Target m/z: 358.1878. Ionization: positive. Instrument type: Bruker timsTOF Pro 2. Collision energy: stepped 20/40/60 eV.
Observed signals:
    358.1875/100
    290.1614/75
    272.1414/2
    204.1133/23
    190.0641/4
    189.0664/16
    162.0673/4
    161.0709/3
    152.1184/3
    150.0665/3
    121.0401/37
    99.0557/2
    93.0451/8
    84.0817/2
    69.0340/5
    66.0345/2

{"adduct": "[M+H]+", "neutral_mass": "357.1801", "precursor_ion": "C18H24N5O3+", "fragments": "290.1614 C14H20N5O2+, 204.1133 C11H14N3O+, 121.0401 C6H5N2O+", "diagnostic_ions": "84.0817 = tetrahydropyridinium (piperidine type)", "formula": "C18H23N5O3", "smiles": "O=C(Nc1cc(C(=O)N2CCCC(N3CCNC3=O)C2)ccn1)C1CC1"}
